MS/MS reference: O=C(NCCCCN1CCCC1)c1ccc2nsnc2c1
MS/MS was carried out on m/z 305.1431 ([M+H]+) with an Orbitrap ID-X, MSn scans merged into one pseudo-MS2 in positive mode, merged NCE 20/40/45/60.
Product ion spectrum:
64.0181	20	C4H2N+
72.0806	4	C4H10N+
76.0181	16
83.9902	4
84.0806	16	C5H10N+
103.0290	43
107.9902	21
126.1276	45	C8H16N+
135.0011	60	C6H3N2S+
137.0166	3	C6H5N2S+
153.0116	7
162.9960	100	C7H3N2OS+
180.0225	4	C7H6N3OS+
192.0226	3	C8H6N3OS+
234.0697	26	C11H12N3OS+
305.1450	80
